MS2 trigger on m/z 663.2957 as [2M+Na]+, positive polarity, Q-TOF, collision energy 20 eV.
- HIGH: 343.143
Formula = C17H21FN2O3
Precursor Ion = C34H42F2N4NaO6+
Fragments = 343.143 C17H21FN2NaO3+
